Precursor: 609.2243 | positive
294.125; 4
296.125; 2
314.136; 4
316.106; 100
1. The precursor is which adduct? [2M+Na]+
2. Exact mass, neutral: 293.1164
3. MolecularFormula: C17H15N3O2
4. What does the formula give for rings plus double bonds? 12
5. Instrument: Bruker timsTOF Pro 2
6. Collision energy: 20 eV
7. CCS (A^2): 242.4
